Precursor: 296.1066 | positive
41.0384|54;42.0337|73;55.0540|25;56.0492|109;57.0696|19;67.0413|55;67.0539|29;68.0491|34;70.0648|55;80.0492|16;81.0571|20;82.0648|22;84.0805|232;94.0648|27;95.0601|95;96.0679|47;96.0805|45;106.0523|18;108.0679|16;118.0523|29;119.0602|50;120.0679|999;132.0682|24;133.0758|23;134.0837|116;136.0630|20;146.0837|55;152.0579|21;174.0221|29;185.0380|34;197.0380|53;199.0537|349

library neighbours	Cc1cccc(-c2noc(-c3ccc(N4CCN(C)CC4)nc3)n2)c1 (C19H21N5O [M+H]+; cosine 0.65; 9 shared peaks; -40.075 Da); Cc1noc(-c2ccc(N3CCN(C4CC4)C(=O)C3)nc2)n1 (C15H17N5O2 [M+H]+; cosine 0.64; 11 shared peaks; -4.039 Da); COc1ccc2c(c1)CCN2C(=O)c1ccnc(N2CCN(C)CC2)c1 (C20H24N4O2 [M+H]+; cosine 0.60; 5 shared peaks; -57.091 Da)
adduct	[M+H]+
candidate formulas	C13H17N3O3S (+0.9 ppm), C11H19FNO5P (+2.8 ppm), C16H13F4N (+3.1 ppm); 17 CHNOPSFCl formulas within 5 ppm
formula	C13H17N3O3S
groups	lactam; sulfone; pyridine; piperazine
smiles	CS(=O)(=O)c1ccc(N2CCN(C3CC3)C(=O)C2)nc1
instrument	Orbitrap ID-X
collision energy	NCE 60%
